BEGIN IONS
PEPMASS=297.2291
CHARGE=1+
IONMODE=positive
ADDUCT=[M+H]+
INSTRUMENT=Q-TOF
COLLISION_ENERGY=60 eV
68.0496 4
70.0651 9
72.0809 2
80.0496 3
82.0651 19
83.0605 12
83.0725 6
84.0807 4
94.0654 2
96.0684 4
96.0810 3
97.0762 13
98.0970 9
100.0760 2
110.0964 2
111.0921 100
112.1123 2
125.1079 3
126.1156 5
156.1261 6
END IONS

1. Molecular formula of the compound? C15H28N4O2
2. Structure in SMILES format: CCCc1nc(CN2CCN(CCOC)C(CC)C2)no1
